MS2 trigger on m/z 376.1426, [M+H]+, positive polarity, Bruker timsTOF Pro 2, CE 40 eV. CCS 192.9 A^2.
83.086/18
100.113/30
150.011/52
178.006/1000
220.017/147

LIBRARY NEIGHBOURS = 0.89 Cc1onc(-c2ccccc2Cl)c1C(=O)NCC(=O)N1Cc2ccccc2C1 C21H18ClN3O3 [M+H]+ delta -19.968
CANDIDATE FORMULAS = C19H22ClN3O3 (+0.9 ppm), C15H20F3N5OS (+3.4 ppm), C24H22ClNO (-9.8 ppm); 99 CHNOPSFCl formulas within 10 ppm
FORMULA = C19H22ClN3O3
FRAGMENTS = 220.017 C11H7ClNO2+, 178.006 C9H5ClNO+, 150.011 C8H5ClN+
GROUPS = amide, benzene ring, aryl chloride
SMILES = c1(Cl)ccccc1-c1noc(C)c1C(=O)NCC(=O)NC1CCCCC1
